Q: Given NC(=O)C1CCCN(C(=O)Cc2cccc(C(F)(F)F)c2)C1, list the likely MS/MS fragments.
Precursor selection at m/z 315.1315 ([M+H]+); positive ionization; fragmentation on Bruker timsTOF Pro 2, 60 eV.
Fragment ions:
large [above 30% of base peak] | 84.082 109.046 159.042
medium [5-30%] | 112.077 139.036
small [below 5%] | 119.031
